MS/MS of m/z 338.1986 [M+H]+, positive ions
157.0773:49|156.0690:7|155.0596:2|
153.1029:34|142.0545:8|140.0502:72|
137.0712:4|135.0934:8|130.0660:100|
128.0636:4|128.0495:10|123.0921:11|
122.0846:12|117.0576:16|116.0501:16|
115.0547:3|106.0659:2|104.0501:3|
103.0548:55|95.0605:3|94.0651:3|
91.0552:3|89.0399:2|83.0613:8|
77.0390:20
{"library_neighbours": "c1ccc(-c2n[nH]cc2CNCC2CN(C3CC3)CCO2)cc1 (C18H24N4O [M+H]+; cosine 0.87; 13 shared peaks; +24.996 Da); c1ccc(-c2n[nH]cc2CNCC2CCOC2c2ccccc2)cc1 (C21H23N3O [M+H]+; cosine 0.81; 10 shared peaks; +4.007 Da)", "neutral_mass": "337.1903", "formula": "C19H23N5O", "precursor_ion": "C19H24N5O+", "groups": "secondary amine; benzene ring; pyrazole", "smiles": "Cn1nccc1C1OCCC1CNCc1c[nH]nc1-c1ccccc1", "instrument": "Bruker timsTOF Pro 2", "collision_energy": "60 eV", "ccs": "176.8"}
